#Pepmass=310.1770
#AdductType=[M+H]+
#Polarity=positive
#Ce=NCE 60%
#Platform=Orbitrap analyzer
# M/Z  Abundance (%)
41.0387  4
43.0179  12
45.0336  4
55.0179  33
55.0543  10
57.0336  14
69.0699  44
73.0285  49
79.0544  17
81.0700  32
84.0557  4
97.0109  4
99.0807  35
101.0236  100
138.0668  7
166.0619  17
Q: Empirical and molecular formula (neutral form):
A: C15H23N3O4
Q: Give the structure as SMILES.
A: CCOC(=O)CCC(=O)Nc1cnn(CC2CCOCC2)c1
